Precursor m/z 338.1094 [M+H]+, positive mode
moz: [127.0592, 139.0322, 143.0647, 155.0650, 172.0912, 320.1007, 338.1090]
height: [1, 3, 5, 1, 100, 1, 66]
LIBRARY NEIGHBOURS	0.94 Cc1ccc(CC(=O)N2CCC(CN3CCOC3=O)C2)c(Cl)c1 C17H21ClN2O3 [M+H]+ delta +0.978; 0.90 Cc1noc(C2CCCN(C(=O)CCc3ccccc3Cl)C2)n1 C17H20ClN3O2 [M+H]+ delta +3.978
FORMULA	C16H20ClN3OS
FRAGMENTS	172.0912 C7H14N3S+; 143.0647 C6H11N2S+; 139.0322 C6H7N2S+
RDBE	8
SMILES	Cc1ccc(CC(=O)NCc2nnc(C(C)(C)C)s2)cc1Cl
INSTRUMENT	Bruker timsTOF Pro 2
COLLISION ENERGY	20 eV
CCS	183.8
